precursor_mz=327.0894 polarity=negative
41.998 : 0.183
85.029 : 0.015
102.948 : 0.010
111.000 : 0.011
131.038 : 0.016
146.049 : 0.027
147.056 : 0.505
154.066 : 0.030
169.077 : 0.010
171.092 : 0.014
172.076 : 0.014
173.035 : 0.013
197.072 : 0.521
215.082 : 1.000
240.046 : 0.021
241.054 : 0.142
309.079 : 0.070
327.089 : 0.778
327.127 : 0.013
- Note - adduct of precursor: [M-H]-
- What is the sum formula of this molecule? C18H17ClN2O2
- Which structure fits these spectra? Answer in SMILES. Cc1c(NC(=O)c2cccc(Cl)c2)cccc1NC(=O)C1CC1
- What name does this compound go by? 3-chloro-N-{3-[(cyclopropylcarbonyl)amino]-2-methylphenyl}benzamide
- Which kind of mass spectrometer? Orbitrap ID-X, MSn scans merged into one pseudo-MS2
- Which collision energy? NCE 20/40/45/60 merged
